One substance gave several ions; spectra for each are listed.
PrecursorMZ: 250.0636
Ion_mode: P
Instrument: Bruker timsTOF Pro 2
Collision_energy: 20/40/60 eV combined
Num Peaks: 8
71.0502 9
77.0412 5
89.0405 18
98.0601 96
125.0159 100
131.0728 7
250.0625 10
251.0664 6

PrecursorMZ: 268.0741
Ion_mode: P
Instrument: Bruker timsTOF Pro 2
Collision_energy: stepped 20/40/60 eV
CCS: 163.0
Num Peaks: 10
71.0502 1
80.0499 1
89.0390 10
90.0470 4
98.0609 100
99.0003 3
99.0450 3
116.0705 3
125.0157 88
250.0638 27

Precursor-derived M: 267.0669 from 250.0636 as [M+H-H2O]+, 267.0668 from 268.0741 as [M+H]+.
Formula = C13H14ClNO3
Fragments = from the [M+H]+ precursor, 250.0638 C13H13ClNO2+; 125.0157 C7H6Cl+; 98.0609 C5H8NO+; 90.0470 C7H6+; 89.0390 C7H5+
Smiles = O=C(Cc1cccc(Cl)c1)NC1CC(C(=O)O)C1
Name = (1s,3s)-3-[2-(3-chlorophenyl)acetamido]cyclobutane-1-carboxylic acid
